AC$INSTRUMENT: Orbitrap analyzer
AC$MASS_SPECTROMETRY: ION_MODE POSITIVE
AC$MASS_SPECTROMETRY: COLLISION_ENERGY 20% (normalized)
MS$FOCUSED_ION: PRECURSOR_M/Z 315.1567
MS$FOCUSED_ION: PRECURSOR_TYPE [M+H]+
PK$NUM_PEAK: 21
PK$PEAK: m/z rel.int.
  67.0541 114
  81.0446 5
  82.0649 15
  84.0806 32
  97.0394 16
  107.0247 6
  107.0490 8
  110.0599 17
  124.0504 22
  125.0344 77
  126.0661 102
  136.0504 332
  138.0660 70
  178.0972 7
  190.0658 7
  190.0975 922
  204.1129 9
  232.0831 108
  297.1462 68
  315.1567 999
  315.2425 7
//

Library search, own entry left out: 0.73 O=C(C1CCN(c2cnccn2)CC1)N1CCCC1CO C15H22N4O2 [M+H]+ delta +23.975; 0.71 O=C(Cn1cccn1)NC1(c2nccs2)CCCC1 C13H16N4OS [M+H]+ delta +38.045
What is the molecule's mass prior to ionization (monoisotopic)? 314.1491
Formulas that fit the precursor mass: C15H18N6O2 (+1.0 ppm), C9H24Cl2N8 (-2.1 ppm), C14H22F4O3 (-3.5 ppm), C13H23N4O3P (-4.3 ppm); 19 CHNOPSFCl formulas within 5 ppm
Predicted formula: C15H18N6O2
Can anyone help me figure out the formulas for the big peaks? 190.0975 C10H12N3O+, 138.0660 C6H8N3O+, 136.0504 C6H6N3O+, 126.0661 C5H8N3O+, 67.0541 C5H7+
Proposed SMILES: COc1nccnc1NC1CCN(C(=O)c2cnccn2)CC1
What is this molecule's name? 3-METHOXY-N-[1-(PYRAZINE-2-CARBONYL)PIPERIDIN-4-YL]PYRAZIN-2-AMINE
